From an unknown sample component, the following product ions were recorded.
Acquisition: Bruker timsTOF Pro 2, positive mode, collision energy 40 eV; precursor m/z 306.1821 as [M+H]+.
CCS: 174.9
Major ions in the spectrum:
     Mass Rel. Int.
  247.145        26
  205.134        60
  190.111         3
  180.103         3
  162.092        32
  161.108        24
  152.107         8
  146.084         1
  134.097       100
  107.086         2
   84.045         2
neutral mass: 305.1739
formula: C16H23N3O3
rdbe: 7
smiles: CC(C)(C)c1ccc(C(=O)N2CCOCC2CC(N)=O)nc1
